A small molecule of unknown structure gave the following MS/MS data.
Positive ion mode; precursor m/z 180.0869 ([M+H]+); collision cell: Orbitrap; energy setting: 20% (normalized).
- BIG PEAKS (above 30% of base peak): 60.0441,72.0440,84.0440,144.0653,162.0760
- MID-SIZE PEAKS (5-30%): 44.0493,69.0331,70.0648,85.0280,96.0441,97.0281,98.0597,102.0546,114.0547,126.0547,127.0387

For [M+H]+ the neutral molecule weighs 180.0869 - 1.0073 = 179.0796.
Neutral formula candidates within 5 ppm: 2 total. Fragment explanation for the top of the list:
C6H13NO5 +1.4 ppm, 55%
C7H17NS2 -3.5 ppm, 3%
Note: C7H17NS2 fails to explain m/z 72.0440, but C6H13NO5 accounts for it as C3H6NO+.
Scoring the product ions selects C6H13NO5 (mass error +1.4 ppm, RDBE 1).
Explained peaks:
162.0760 C6H12NO4+, loss of water (H2O)
144.0653 C6H10NO3+, loss of two waters (H4O2)
126.0547 C6H8NO2+, loss of H6O3
114.0547 C5H8NO2+, loss of CH6O3
98.0597 C5H8NO+, loss of CH6O4
85.0280 C4H5O2+, loss of C2H9NO3
84.0440 C4H6NO+, loss of C2H8O4
72.0440 C3H6NO+, loss of C3H8O4
60.0441 C2H6NO+, loss of C4H8O4
Substructures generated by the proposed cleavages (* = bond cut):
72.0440 *C(*)C(N)C=O
60.0441 *C(N)C=O
The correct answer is (2R,3R,4S,5R)-2-amino-3,4,5,6-tetrahydroxyhexanal, C6H13NO5, SMILES C(O)C(O)C(O)C(O)C(N)C=O.
Which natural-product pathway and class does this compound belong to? Carbohydrates > Aminosugars and aminoglycosides
